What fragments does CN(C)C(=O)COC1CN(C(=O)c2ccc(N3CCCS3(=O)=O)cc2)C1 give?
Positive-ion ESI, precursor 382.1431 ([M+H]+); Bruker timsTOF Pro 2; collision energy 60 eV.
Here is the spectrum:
m=77.038 i=3 [C6H5+], m=78.034 i=5 [C5H4N+], m=86.060 i=8 [C4H8NO+], m=104.050 i=16 [C7H6N+], m=117.058 i=7 [C8H7N+], m=131.060 i=3 [C8H7N2+], m=131.073 i=2 [C9H9N+], m=132.045 i=100 [C8H6NO+], m=160.076 i=5 [C10H10NO+], m=224.038 i=46 [C10H10NO3S+], m=226.034 i=3
